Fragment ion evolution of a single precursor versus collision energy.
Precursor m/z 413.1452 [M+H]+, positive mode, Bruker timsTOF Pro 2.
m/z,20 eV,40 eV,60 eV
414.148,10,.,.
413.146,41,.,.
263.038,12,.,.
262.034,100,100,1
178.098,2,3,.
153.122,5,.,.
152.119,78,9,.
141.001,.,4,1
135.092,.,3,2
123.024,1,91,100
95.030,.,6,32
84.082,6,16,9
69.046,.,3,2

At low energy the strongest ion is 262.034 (C13H9FNO2S+), but at high energy 123.024 (C7H4FO+) outgrows it.
{"fragments": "262.034 C13H9FNO2S+; 152.119 C8H14N3+; 123.024 C7H4FO+; 95.030 C6H4F+; 84.082 C5H10N+", "formula": "C21H21FN4O2S", "smiles": "Cc1cc(NC(=O)c2cccc(F)c2)sc1C(=O)N1CCCCC1c1ncc[nH]1"}
